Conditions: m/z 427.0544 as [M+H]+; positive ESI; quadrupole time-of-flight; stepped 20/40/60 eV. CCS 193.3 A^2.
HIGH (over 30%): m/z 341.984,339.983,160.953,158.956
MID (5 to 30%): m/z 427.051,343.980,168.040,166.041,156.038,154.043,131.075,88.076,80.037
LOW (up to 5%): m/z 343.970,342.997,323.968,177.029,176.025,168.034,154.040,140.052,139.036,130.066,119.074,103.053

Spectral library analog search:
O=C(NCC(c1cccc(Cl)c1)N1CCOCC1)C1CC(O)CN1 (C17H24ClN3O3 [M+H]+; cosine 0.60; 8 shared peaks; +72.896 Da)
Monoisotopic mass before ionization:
426.0458
What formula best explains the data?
C17H20BrClN4O2
Which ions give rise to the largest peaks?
166.041 C9H9ClN+, 158.956 C4H4BrN2+, 154.043 C8H9ClN+, 131.075 C9H9N+, 130.066 C9H8N+, 103.053 C8H7+, 88.076 C4H10NO+, 80.037 C4H4N2+
Give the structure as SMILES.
O=C(Cn1cc(Br)cn1)NCC(c1ccc(Cl)cc1)N1CCOCC1
Name:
2-(4-bromo-1H-pyrazol-1-yl)-N-[2-(4-chlorophenyl)-2-(morpholin-4-yl)ethyl]acetamide
